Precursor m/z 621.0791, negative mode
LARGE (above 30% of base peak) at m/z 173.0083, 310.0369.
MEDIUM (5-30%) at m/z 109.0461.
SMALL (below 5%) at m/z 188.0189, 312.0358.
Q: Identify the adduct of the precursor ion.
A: [2M-H]-
Q: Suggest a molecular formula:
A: C11H12F3NO4S
Q: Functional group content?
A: carboxylic acid, sulfonamide, benzene ring, aryl fluoride
Q: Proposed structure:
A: Cc1ccc(S(=O)(=O)NC(CC(F)F)C(=O)O)cc1F
Q: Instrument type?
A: Bruker timsTOF Pro 2
Q: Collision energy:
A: stepped 20/40/60 eV
Q: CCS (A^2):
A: 216.9
